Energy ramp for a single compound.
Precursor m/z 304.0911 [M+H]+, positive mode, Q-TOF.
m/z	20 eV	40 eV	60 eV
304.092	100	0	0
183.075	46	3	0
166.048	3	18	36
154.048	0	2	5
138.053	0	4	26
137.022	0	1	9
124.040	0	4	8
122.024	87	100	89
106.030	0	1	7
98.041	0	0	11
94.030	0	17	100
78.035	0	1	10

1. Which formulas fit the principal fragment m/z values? 183.075 C6H10F3N2O+, 166.048 C6H7F3NO+, 138.053 C5H7F3N+
2. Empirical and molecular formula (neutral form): C12H12F3N3O3
3. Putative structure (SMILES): C(=O)(c1ccc(O)nc1)N1CC(C(N)=O)C(C(F)(F)F)C1
